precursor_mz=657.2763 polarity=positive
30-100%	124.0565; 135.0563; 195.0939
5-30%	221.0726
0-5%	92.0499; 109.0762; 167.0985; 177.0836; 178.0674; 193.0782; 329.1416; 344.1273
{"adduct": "[2M+H]+", "formula": "C17H17FN4O2", "rdbe": "11", "groups": "lactam, urea, benzene ring, pyridine, aryl fluoride", "smiles": "c1(CNC(=O)NC2CCN(c3ccccc3F)C2=O)cccnc1", "instrument": "Bruker timsTOF Pro 2", "collision_energy": "60 eV", "ccs": "239.3"}
